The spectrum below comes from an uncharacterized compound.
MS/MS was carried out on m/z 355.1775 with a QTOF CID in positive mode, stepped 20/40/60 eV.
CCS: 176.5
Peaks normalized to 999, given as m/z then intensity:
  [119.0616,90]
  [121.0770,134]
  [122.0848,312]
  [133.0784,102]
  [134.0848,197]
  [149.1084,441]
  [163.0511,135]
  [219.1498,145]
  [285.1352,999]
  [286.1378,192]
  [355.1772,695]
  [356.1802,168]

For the [M+H]+ case the neutral comes to 355.1775 - 1.0073 = 354.1702 Da.
Q: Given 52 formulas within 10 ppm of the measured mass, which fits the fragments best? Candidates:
C17H27N2O4P -1.8 ppm, 88%
C18H27ClN2O3 -2.2 ppm, 88%
C19H22N4O3 +2.9 ppm, 88%
C14H23ClN8O +5.3 ppm, 88%
C13H23N8O2P +5.8 ppm, 88%
Fragment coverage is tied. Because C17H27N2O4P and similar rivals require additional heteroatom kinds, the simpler C19H22N4O3 is chosen (+2.9 ppm; RDBE 11).
Major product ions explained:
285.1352 C15H17N4O2+, loss of C4H6O
219.1498 C13H19N2O+, loss of C6H4N2O2
163.0511 C8H7N2O2+, loss of C11H16N2O
149.1084 C9H13N2+, loss of C10H10N2O3
134.0848 C8H10N2+, loss of C11H13N2O3
133.0784 C8H9N2+, loss of C11H14N2O3
122.0848 C7H10N2+, loss of C12H13N2O3
121.0770 C7H9N2+, loss of C12H14N2O3
119.0616 C7H7N2+, loss of C12H16N2O3
Product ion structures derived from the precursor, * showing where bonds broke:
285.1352 *Nc1ccc(C)c(NCCn2c(=O)oc3cccnc32)c1
219.1498 *CCNc1cc(NC(=O)C(C)C)ccc1C
163.0511 *CCn1c(=O)oc2cccnc21
149.1084 *CCNc1cc(N*)ccc1C
ID: Cc1ccc(NC(=O)C(C)C)cc1NCCn1c(=O)oc2cccnc21  FORMULA: C19H22N4O3
